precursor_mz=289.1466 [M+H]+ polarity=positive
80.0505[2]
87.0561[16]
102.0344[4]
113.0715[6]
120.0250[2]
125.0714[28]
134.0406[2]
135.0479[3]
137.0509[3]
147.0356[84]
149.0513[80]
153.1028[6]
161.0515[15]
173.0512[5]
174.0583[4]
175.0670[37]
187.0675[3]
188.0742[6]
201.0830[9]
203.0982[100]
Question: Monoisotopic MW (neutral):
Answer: 288.1386
Question: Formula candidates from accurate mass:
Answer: C12H18F2N4O2 (-1.6 ppm), C15H17FN4O (+2.4 ppm), C18H16N4 (+6.3 ppm), C10H17F5N4 (+6.9 ppm); 23 CHNOPSFCl formulas within 10 ppm
Question: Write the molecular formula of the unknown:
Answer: C15H17FN4O
Question: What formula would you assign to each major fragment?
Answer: 203.0982 C12H12FN2+; 175.0670 C10H8FN2+; 149.0513 C8H6FN2+; 147.0356 C8H4FN2+; 125.0714 C6H9N2O+
Question: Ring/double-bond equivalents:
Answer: 9
Question: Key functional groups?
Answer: aniline nitrogen, nitrile, urea, benzene ring, piperidine, aryl fluoride
Question: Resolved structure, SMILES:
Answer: C(#N)c1ccc(N2CCC(N3CCNC3=O)CC2)c(F)c1
Question: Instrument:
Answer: Bruker timsTOF Pro 2
Question: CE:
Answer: 40 eV
Question: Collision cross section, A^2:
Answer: 165.7
